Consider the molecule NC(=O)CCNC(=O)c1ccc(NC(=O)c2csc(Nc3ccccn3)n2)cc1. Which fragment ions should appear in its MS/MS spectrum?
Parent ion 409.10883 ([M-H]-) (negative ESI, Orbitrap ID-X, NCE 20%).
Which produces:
161.03502(9) = C8H5N2O2- | 176.02818(14) = C8H6N3S- | 232.07201(22) = C11H10N3O3- | 338.07108(5) = C16H12N5O2S- | 409.10870(100) = C19H17N6O3S-
